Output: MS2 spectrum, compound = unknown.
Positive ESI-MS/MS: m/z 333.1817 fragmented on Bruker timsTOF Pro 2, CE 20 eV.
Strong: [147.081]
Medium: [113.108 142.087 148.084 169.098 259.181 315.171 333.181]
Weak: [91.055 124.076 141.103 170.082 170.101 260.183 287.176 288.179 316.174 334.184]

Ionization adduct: [M+H]+
Propose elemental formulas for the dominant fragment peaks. 315.171 C18H23N2O3+; 259.181 C16H23N2O+; 169.098 C8H13N2O2+; 147.081 C10H11O+; 142.087 C7H12NO2+
Which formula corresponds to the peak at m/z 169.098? C8H13N2O2+
Parent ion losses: H2O (water) to 315.171
Which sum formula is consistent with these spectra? C18H24N2O4
Predicted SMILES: CCCc1ccc(C(=O)NC2CCCCN(CC(=O)O)C2=O)cc1
